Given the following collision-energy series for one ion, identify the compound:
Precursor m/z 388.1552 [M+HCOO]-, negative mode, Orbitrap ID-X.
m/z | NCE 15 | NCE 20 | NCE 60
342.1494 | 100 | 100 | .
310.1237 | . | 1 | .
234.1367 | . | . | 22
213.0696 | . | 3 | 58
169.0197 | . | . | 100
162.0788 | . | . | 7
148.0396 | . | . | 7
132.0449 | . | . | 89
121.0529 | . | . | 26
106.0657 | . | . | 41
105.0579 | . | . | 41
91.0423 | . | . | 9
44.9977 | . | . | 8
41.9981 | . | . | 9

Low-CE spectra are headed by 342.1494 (C15H24N3O4S-); high-CE spectra are headed by 169.0197 (C7H7NO2S-).
What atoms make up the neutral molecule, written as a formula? C15H25N3O4S. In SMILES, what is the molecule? COCCCN(C)C(=O)Nc1ccc(S(=O)(=O)N(C)C)c(C)c1.
